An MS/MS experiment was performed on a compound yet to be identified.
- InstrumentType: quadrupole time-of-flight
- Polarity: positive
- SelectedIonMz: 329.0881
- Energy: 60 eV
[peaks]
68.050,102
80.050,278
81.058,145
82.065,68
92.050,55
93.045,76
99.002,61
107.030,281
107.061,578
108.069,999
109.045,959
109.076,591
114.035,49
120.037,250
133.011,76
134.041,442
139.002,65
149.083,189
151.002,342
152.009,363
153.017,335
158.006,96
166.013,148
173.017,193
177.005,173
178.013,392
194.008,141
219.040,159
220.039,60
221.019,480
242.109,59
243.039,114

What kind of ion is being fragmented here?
[M+H]+
The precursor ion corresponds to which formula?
C16H14FN4OS+
Main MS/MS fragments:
221.019 C10H6FN2OS+; 178.013 C9H5FNS+; 177.005 C9H4FNS+; 173.017 C9H5N2S+; 109.076 C6H9N2+; 109.045 C7H6F+; 108.069 C6H8N2+; 107.061 C6H7N2+
Give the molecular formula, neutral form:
C16H13FN4OS
Rings/DBs:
12
Which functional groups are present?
amide, benzene ring, thiazole, pyrimidine, aryl fluoride
What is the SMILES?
Cc1cc(C(=O)Nc2nc(-c3cccc(F)c3)cs2)nc(C)n1
